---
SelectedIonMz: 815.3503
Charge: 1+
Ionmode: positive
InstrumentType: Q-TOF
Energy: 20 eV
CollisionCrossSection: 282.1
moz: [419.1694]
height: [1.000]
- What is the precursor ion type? [2M+Na]+
- Anyone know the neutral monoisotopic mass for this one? 396.1798
- Neutral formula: C21H24N4O4
- Fragment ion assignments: 419.1694 C21H24N4NaO4+
